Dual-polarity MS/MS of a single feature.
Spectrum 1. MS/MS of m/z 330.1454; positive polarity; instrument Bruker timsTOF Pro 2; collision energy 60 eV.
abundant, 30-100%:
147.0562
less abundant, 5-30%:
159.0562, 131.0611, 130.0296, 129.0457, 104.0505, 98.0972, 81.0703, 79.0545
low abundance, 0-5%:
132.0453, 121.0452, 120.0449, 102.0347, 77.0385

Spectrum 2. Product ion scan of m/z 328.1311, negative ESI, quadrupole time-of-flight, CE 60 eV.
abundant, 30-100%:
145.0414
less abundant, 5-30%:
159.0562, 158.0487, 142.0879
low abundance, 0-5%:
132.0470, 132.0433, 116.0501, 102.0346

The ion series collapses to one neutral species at 329.1381 from 330.1454 as [M+H]+, 329.1384 from 328.1311 as [M-H]-.
What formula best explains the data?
C17H19N3O4
Top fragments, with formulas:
from the [M-H]- precursor, 159.0562 C9H7N2O-; 158.0487 C9H6N2O-; 145.0414 C8H5N2O-; 142.0879 C7H12NO2-
Give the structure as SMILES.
O=C(Cn1cnc2ccccc2c1=O)NC1(C(=O)O)CCCCC1
